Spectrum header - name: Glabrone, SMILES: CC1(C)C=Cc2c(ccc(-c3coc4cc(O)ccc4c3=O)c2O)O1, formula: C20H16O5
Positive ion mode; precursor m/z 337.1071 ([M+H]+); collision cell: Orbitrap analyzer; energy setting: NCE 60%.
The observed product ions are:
tall [over 30%]	81.070; 137.023; 201.054; 239.070; 295.060 [C17H11O5+]
medium [5 to 30%]	109.064; 267.065 [C16H11O4+]; 283.060
